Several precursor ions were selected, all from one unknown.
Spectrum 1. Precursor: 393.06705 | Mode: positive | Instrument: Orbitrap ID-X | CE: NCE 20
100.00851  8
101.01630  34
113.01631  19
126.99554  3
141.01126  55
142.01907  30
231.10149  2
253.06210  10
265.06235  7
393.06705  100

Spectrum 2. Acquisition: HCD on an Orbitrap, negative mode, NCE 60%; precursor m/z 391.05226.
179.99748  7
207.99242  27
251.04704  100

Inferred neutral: 392.0598 from 393.06705 as [M+H]+; 392.0595 from 391.05226 as [M-H]-
FORMULA: C18H17ClN2O4S
FRAGMENTS: from the [M-H]- precursor, 207.99242 C10H5ClO3-, 179.99748 C9H5ClO2-
SMILES: CCCCc1cc(=O)oc2cc(OCC(=O)Nc3nccs3)c(Cl)cc12
